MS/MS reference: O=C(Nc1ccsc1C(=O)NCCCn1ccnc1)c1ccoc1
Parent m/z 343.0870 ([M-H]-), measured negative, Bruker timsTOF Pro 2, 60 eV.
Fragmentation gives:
Product m/z & rel_int & Annotation \\
67.0197 & 11 & C4H3O- \\
95.9914 & 13 & C4H2NS- \\
97.0000 & 6 & C4H3NS- \\
98.0073 & 11 & C4H4NS- \\
121.0110 & 5 &  \\
123.9861 & 100 & C5H2NOS- \\
126.0010 & 2 & C5H4NOS- \\
132.0449 & 2 &  \\
134.0063 & 4 & C7H4NS- \\
136.0210 & 3 & C7H6NS- \\
150.0014 & 3 & C7H4NOS- \\
163.0094 & 10 &  \\
164.0175 & 27 & C8H6NOS- \\
